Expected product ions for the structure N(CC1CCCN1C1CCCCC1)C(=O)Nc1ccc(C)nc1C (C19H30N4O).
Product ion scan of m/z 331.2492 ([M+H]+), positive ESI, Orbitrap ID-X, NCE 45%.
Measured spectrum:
[55.0541,8] [C4H7+] [83.0853,6] [C6H11+] [84.0805,64] [C5H10N+] [101.1070,17] [C5H13N2+] [127.0863,12] [C6H11N2O+] [149.0707,100] [C8H9N2O+] [166.1589,53] [C11H20N+] [183.1855,8] [C11H23N2+]
